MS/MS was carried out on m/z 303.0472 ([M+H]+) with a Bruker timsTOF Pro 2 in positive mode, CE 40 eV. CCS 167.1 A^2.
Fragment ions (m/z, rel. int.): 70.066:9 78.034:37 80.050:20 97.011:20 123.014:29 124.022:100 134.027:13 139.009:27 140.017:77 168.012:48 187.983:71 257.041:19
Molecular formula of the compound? C11H14N2O4S2. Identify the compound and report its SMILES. O=C(O)CSc1ccc(S(=O)(=O)N2CCCC2)cn1.
